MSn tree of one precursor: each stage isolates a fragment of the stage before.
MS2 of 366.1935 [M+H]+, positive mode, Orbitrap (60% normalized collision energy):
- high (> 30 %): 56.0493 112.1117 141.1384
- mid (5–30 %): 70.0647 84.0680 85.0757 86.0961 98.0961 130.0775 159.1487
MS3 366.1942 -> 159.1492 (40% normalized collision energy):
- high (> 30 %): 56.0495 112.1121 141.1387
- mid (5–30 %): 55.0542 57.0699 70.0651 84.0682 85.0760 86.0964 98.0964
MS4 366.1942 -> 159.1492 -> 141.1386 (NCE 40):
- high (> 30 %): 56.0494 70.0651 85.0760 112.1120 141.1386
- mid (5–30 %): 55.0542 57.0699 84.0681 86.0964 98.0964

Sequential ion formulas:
C19H29ClN3O2+ -(C11H10ClNO)-> C8H19N2O+ -(H2O)-> C8H17N2+
formula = C19H28ClN3O2
smiles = CC(C)(O)CN1CCN(C(=O)NC2CC(c3ccc(Cl)cc3)C2)CC1
